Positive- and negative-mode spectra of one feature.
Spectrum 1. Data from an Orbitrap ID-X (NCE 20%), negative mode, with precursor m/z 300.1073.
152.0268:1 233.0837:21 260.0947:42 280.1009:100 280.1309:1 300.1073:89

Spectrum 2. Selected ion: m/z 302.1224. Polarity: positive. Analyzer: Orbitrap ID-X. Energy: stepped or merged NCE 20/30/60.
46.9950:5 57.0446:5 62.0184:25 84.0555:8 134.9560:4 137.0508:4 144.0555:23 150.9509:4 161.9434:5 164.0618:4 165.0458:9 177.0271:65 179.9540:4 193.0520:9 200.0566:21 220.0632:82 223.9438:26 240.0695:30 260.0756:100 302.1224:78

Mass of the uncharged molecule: 301.1146 from 300.1073 as [M-H]-, 301.1151 from 302.1224 as [M+H]+.
- State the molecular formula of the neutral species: C12H14F3N5O
- Major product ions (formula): from the [M-H]- precursor, 280.1009 C12H12F2N5O-; 260.0947 C12H11FN5O-
- 2D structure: c1(C(F)(F)F)n[nH]c(C)c1C(=O)Nc1cnn(C(C)C)c1
